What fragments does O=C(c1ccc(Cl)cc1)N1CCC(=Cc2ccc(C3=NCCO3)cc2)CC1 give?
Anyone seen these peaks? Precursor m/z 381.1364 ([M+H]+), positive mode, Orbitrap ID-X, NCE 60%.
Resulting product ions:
**over 30%** 138.995 [C7H4ClO+] / 183.081 [C13H11O+]
**5 to 30%** 153.070 [C12H9+] / 154.078 [C12H10+] / 155.086 [C12H11+] / 212.107 [C14H14NO+] / 226.123 [C15H16NO+]
**up to 5%** 129.070 [C10H9+]
